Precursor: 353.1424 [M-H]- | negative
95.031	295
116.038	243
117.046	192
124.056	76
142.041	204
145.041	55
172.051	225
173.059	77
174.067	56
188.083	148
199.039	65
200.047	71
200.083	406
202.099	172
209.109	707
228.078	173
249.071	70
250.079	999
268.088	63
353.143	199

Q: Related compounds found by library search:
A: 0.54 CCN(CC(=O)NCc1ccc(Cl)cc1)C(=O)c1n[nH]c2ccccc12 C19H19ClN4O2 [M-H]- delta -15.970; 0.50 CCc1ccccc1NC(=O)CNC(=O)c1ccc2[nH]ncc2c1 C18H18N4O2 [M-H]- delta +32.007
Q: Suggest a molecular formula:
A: C19H19FN4O2
Q: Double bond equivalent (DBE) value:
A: 12
Q: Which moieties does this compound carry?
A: amide, benzene ring, imidazole, aryl fluoride
Q: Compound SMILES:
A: CCN(CC(=O)NCc1ccc(F)cc1)C(=O)c1ccc2[nH]cnc2c1
Q: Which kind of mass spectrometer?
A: Bruker timsTOF Pro 2
Q: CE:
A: 40 eV
Q: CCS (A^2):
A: 183.8
